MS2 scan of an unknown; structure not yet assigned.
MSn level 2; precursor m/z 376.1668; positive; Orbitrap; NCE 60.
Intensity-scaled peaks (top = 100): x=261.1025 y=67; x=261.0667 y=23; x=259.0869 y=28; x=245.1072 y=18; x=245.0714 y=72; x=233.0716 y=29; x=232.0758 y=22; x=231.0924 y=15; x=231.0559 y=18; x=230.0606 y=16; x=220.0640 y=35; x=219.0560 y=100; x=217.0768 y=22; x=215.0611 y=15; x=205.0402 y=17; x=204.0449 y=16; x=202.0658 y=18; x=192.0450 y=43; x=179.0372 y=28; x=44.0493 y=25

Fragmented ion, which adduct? [M+H]+. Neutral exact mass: 375.1594. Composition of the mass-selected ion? C19H23FN3O4+. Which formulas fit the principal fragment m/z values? 261.0667 C13H10FN2O3+; 233.0716 C12H10FN2O2+; 231.0559 C12H8FN2O2+; 220.0640 C11H9FN2O2+; 219.0560 C11H8FN2O2+; 217.0768 C12H10FN2O+; 192.0450 C10H7FNO2+; 44.0493 C2H6N+. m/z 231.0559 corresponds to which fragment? C12H8FN2O2+. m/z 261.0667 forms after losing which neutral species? C6H13NO. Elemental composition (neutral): C19H22FN3O4. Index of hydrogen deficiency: 10. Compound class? Quinoline carboxylic acids. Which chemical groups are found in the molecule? carboxylic acid, methoxy, secondary amine, aniline nitrogen, benzene ring, pyridine, piperazine. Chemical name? Gatifloxacin. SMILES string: COc1c(N2CCNC(C)C2)c(F)cc2c(=O)c(C(=O)O)cn(C3CC3)c12.
